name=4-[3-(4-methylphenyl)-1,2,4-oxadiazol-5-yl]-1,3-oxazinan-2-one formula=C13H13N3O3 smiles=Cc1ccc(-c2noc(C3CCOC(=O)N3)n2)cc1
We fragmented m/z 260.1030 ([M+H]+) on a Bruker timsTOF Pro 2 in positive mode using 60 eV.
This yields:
m/z         rel_int [%] label
91.055      100         C7H7+
77.039      16          C6H5+
106.065     12
79.055      11          C6H7+
118.053     9           C7H6N2+
65.039      9
133.076     7           C8H9N2+
131.061     3           C8H7N2+
CCS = 229.8
